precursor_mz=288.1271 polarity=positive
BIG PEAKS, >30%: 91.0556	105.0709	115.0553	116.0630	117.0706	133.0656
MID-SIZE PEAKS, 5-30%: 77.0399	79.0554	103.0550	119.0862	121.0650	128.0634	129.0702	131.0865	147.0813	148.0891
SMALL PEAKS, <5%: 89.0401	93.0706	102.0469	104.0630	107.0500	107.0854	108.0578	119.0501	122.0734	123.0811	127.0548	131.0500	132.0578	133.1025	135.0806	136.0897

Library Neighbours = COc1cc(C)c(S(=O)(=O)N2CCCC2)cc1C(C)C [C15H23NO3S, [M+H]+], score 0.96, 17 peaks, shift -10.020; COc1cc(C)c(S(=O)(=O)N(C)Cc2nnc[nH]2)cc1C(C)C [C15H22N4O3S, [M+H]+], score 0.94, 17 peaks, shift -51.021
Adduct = [M+H]+
Neutral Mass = 287.1191
Formula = C13H21NO4S
Diagnostic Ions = 91.0556 = benzyl/tropylium, 77.0399 = phenyl
Smiles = COc1cc(C)c(S(=O)(=O)NCCO)cc1C(C)C
Name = N-(2-hydroxyethyl)-4-methoxy-2-methyl-5-(propan-2-yl)benzene-1-sulfonamide
Instrument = Bruker timsTOF Pro 2
Collision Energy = 60 eV
Ccs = 176.8
